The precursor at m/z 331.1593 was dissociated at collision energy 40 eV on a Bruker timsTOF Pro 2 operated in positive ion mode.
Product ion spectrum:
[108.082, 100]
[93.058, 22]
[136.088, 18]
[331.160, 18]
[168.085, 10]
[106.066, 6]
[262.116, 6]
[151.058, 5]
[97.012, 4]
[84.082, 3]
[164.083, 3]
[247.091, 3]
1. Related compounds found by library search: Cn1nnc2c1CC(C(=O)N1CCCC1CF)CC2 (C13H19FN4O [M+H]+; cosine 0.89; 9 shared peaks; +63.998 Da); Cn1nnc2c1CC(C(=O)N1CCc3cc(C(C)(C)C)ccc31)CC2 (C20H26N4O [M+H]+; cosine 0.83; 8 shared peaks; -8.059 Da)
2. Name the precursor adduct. [M+H]+
3. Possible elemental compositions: C17H22N4OS (+1.8 ppm), C12H22F4N4S (+5.7 ppm), C19H23ClN2O (+6.5 ppm), C19H20F2N2O (-7.1 ppm); 46 CHNOPSFCl formulas within 10 ppm
4. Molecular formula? C17H22N4OS
5. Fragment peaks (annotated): 168.085 C9H14NS+, 136.088 C7H10N3+, 108.082 C7H10N+, 106.066 C7H8N+, 93.058 C6H7N+
6. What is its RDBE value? 9
7. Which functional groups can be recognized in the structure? amide; piperidine; thiophene
8. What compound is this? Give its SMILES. C1CC(C(=O)N2CCC(c3ccsc3)CC2)Cc2c1nnn2C
